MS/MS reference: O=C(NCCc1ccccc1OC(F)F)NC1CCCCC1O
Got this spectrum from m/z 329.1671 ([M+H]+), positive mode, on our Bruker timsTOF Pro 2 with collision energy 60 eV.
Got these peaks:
# dominant [>30%]
79.0550 / 81.0706 [C6H9+] / 98.0975 [C6H12N+] / 103.0549 / 121.0659
# intermediate [5-30%]
77.0392 / 91.0548 / 93.0706 / 118.0660 / 120.0817 / 128.0504 / 131.0504
CCS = 170.6
